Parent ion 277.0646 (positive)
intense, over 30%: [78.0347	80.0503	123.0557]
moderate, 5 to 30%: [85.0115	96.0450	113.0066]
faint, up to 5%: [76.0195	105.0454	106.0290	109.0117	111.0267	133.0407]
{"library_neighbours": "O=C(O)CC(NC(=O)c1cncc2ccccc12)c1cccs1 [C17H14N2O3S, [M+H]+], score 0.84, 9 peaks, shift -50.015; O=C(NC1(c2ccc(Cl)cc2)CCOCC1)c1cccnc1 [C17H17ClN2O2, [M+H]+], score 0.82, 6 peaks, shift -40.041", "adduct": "[M+H]+", "formula": "C13H12N2O3S", "fragments": "123.0557 C6H7N2O+; 80.0503 C5H6N+; 78.0347 C5H4N+", "smiles": "O=C(O)CC(NC(=O)c1cccnc1)c1cccs1", "name": "3-[(pyridin-3-yl)formamido]-3-(thiophen-2-yl)propanoic acid", "instrument": "Bruker timsTOF Pro 2", "collision_energy": "60 eV", "ccs": "167.2"}
